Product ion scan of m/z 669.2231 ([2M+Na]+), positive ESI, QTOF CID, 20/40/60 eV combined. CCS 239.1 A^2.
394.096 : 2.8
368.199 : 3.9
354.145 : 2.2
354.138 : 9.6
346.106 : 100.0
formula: C19H17NO4
fragments: 346.106 C19H17NNaO4+
